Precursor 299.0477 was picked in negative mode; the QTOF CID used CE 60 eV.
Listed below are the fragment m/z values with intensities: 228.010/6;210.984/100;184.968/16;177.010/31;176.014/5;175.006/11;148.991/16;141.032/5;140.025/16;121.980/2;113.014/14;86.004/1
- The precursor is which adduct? [M-H]-
- What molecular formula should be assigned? C12H14Cl2N4O
- 2D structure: N(CC)C(=O)NC(C)c1nc2cc(Cl)c(Cl)cc2[nH]1
